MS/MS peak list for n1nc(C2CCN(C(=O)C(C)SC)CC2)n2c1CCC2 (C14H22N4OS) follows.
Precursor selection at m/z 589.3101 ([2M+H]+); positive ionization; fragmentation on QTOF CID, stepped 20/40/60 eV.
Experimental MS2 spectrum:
big peaks (above 30% of base peak): m/z 193.1457 [C10H17N4+]	295.1589 [C14H23N4OS+]
